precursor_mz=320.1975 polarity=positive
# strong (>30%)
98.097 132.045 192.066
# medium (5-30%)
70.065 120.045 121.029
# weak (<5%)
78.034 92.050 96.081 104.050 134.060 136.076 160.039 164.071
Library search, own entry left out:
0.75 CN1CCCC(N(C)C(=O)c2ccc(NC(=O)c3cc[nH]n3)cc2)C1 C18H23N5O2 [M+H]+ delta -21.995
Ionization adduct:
[M+H]+
Determine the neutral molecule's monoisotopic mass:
319.1896
Candidate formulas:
C17H25N3O3 (+2.0 ppm), C16H30ClNO3 (-3.8 ppm), C12H26ClN7O (+4.7 ppm), C11H26N7O2P (+5.2 ppm), C10H22FN9O2 (+6.8 ppm); 16 CHNOPSFCl formulas within 10 ppm
Identify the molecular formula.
C17H25N3O3
What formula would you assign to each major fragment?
192.066 C10H10NO3+, 132.045 C8H6NO+, 98.097 C6H12N+
What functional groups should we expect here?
amide, methoxy, tertiary amine, benzene ring, piperidine
Putative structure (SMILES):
C(=O)(COC)Nc1ccc(C(=O)N(C)C2CCCN(C)C2)cc1
Instrument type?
Bruker timsTOF Pro 2
CE:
40 eV
Collision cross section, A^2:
185.8
